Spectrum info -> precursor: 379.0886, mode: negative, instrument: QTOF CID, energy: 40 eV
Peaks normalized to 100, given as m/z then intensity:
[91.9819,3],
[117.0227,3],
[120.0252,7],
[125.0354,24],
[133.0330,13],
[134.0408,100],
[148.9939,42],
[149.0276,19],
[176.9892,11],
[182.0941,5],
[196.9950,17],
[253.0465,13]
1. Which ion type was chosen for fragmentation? [M-H]-
2. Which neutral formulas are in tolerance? C16H17FN4O4S (+1.1 ppm), C27H12N2O (+2.4 ppm), C11H24Cl2FN4O3P (+3.1 ppm), C10H19F3N4O6S (-4.9 ppm), C11H15ClF2N8O3 (+9.2 ppm); 163 CHNOPSFCl formulas within 10 ppm
3. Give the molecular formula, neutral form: C16H17FN4O4S
4. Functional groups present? nitrile, sulfonamide, benzene ring, morpholine, aryl fluoride
5. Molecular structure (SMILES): Cc1noc(C2CN(S(=O)(=O)Cc3ccc(F)cc3C#N)CC(C)O2)n1
